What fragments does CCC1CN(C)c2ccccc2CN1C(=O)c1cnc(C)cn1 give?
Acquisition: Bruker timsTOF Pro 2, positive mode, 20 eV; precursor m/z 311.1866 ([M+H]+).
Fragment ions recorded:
m/z 192.114 : 100 C10H14N3O+ | 134.097 : 89 C9H12N+ | 311.187 : 60 C18H23N4O+ | 174.129 : 56 C12H16N+.
CCS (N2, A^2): 177.3
